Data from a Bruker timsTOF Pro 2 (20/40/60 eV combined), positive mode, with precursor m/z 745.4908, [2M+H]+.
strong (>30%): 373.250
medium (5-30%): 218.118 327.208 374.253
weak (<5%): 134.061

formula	C22H32N2O3
precursor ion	C44H65N4O6+
fragments	373.250 C22H33N2O3+; 327.208 C20H27N2O2+; 218.118 C13H16NO2+
groups	amide, benzene ring, pyrrolidine
smiles	CCOC1CC2(CCN(C(=O)c3ccc(NC(=O)CC(C)C)c(C)c3)C2)C1
